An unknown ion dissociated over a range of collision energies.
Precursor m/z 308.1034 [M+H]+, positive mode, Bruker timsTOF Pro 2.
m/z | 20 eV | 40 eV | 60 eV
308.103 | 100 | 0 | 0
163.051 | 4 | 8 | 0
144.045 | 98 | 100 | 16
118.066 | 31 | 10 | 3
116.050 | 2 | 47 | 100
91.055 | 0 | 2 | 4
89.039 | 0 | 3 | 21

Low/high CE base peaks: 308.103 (C17H14N3O3+) / 116.050 (C8H6N+).
{"formula": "C17H13N3O3", "smiles": "o1c(=O)n(C)c2ccc(NC(=O)c3ccc4cc[nH]c4c3)cc12"}
